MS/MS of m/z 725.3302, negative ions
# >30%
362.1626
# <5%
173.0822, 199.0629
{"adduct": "[2M-H]-", "neutral_mass": "363.1695", "formula": "C20H21N5O2", "fragments": "362.1626 C20H20N5O2-; 199.0629 C10H7N4O-", "smiles": "Cc1nc(-c2cccc(NC(=O)c3ccccc3N3CCOCC3)c2)n[nH]1", "instrument": "Bruker timsTOF Pro 2", "collision_energy": "stepped 20/40/60 eV", "ccs": "257.4"}
